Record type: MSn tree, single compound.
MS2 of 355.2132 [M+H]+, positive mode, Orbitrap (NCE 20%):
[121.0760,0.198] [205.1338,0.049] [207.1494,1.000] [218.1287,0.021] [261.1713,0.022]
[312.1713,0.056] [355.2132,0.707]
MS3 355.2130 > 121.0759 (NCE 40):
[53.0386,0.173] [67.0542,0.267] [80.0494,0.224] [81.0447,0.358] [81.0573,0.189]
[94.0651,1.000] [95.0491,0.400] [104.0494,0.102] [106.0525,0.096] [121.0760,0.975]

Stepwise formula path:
C20H27N4O2+ -(C13H18N2O2)-> C7H9N2+
{"formula": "C20H26N4O2", "smiles": "O=C(C1CCc2[nH]ncc2C1)N1CCN(CCOc2ccccc2)CC1"}
